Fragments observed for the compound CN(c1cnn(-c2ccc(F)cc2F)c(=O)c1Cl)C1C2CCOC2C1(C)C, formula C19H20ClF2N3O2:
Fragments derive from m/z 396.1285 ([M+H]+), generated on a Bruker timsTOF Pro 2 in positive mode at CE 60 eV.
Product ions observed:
strong (>30%): 69.0704 [C5H9+] 77.0390 [C6H5+] 79.0546 [C6H7+] 83.0495 [C5H7O+] 87.9953 91.0547 [C7H7+] 95.0863 [C7H11+] 97.0652 [C6H9O+] 105.0701 [C8H9+] 107.0855 [C8H11+] 113.0197 [C6H3F2+] 125.0963 [C8H13O+] 128.0304 272.0400 [C11H9ClF2N3O+]
medium (5-30%): 67.0545 [C5H7+] 81.0704 [C6H9+] 140.0287 143.0010 [C5H4ClN2O+] 168.0220 230.0060
CCS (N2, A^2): 187.9
